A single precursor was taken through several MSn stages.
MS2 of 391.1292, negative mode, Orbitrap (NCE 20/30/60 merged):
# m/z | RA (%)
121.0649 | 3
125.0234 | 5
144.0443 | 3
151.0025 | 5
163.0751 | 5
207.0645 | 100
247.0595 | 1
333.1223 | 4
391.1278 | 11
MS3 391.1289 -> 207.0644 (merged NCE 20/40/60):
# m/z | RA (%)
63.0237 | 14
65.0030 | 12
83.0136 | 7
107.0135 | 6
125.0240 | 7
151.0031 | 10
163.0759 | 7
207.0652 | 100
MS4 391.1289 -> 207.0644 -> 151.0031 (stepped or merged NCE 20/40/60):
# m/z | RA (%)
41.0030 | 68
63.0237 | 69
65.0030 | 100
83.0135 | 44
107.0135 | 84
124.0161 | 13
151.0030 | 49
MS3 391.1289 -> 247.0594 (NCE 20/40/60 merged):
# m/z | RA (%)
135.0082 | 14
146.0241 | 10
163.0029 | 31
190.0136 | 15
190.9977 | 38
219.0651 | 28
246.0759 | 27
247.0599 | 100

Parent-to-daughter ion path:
C22H19N2O5- -(C9H8N2)-> C13H11O5-
Q: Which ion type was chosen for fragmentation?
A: [M-H]-
Q: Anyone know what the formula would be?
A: C22H20N2O5
Q: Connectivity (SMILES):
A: CC1(C)CC(=O)c2c(O)cc(OCC(=O)Nc3cccc4ncccc34)cc2O1
